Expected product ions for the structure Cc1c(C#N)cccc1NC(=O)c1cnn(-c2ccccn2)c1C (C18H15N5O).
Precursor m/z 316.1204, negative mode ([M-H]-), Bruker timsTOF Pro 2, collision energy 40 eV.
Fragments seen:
131.0614:100[C8H7N2-] 93.0452:54[C5H5N2-] 158.0721:20[C9H8N3-] 117.0455:6[C7H5N2-]
CCS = 179.4
